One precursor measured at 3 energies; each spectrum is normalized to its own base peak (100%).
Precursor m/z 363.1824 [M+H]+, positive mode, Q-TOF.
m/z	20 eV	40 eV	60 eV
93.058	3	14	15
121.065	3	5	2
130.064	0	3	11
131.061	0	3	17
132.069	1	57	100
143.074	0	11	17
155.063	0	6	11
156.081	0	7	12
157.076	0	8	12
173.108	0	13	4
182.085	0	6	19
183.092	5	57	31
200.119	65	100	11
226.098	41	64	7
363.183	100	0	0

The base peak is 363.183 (C21H23N4O2+) when the collision energy is low and 132.069 (C8H8N2+) when it is high.
{"fragments": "226.098 C13H12N3O+, 200.119 C12H14N3+, 183.092 C12H11N2+, 182.085 C12H10N2+, 157.076 C10H9N2+, 155.063 C10H7N2+, 132.069 C8H8N2+, 131.061 C8H7N2+", "formula": "C21H22N4O2", "name": "1-[(2-methoxyphenyl)methyl]-3-{2-phenyl-2H,4H,5H,6H-cyclopenta[c]pyrazol-3-yl}urea", "smiles": "COc1ccccc1CNC(=O)Nc1c2c(nn1-c1ccccc1)CCC2"}
